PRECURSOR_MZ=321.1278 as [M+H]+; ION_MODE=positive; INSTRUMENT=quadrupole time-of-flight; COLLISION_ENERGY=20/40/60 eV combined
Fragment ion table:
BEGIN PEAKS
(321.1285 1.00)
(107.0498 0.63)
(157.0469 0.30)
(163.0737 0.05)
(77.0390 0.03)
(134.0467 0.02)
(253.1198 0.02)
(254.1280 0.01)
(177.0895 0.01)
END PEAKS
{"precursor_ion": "C14H15F2N6O+", "formula": "C14H14F2N6O", "rdbe": "10", "smiles": "c1(OC(F)F)ccc(CN(C)c2nc(N)nc3nc[nH]c23)cc1", "name": "N6-{[4-(difluoromethoxy)phenyl]methyl}-N6-methyl-7H-purine-2,6-diamine"}
